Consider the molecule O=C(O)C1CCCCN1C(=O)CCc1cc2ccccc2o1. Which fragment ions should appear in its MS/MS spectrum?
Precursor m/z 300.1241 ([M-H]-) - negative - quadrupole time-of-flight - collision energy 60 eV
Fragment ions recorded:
large (above 30% of base peak) | 117.0349,128.0719,143.0502
medium (5-30%) | 108.0451,130.0424
small (below 5%) | 93.0351,107.0499,115.0577,145.0656,146.0604,150.0939
Ion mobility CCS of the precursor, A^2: 177.0
